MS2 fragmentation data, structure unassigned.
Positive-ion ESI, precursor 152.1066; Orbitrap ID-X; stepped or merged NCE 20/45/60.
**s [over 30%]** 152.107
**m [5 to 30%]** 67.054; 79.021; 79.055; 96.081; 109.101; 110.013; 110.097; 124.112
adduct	[M+H-2H2O]+
precursor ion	C9H14NO+
neutral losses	CO (carbon monoxide) to 124.112
formula	C9H17NO3
groups	carboxylic acid, secondary amine, pyrrolidine
smiles	CC(C)(C)OC1CNC(C(=O)O)C1
name	H-Hyp(tBu)-OH
